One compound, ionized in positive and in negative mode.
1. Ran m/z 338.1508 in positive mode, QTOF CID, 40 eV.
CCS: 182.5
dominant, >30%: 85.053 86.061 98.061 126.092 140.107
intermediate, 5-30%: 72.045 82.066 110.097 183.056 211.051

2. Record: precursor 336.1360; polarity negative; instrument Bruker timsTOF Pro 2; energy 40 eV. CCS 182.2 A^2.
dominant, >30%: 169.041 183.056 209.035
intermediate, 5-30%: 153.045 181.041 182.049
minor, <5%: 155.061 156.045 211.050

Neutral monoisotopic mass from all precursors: 337.1435 from 338.1508 as [M+H]+, 337.1433 from 336.1360 as [M-H]-.
Anyone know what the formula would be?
C19H19N3O3
Major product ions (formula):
from the [M-H]- precursor, 209.035 C12H5N2O2-; 183.056 C11H7N2O-; 182.049 C11H6N2O-; 169.041 C10H5N2O-; 153.045 C10H5N2-
What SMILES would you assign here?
N#Cc1cn(CC(=O)N2CCOCC2C2CC2)c2ccccc2c1=O
